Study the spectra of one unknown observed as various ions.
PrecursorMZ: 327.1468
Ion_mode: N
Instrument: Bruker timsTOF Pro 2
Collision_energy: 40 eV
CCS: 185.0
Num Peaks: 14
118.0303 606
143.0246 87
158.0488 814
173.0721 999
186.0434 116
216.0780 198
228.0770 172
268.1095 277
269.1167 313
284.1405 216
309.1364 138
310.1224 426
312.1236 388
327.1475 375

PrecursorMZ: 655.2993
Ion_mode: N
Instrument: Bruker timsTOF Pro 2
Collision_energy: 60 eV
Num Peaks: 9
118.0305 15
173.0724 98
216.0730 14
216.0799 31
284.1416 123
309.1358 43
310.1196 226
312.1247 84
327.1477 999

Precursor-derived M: 328.1541 from 327.1468 as [M-H]-; 328.1533 from 655.2993 as [2M-H]-.
FORMULA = C17H20N4O3
FRAGMENTS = from the [2M-H]- precursor, 327.1477 C17H19N4O3-; 310.1196 C17H16N3O3-; 309.1358 C17H17N4O2-; 284.1416 C16H18N3O2-; 173.0724 C10H9N2O-
SMILES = C1(C(N)=O)CCN(C(=O)c2cc(-c3cccc(OC)c3)n[nH]2)CC1
